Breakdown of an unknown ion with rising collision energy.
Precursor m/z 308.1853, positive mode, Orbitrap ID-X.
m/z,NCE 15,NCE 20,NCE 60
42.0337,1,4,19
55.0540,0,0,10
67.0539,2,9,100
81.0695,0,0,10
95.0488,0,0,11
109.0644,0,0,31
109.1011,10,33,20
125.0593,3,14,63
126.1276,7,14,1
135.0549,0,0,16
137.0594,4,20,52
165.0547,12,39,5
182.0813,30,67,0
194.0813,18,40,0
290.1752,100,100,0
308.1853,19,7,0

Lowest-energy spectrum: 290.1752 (C17H24NO3+) on top. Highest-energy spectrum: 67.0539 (C5H7+) on top.
Question: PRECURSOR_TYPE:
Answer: [M+H]+
Question: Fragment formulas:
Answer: 290.1752 C17H24NO3+, 194.0813 C10H12NO3+, 182.0813 C9H12NO3+, 165.0547 C9H9O3+, 137.0594 C8H9O2+, 126.1276 C8H16N+, 125.0593 C7H9O2+, 109.1011 C8H13+
Question: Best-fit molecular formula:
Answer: C17H25NO4
Question: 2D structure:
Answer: C(NC(=O)COc1cccc(OC)c1)C(O)C1CCCCC1
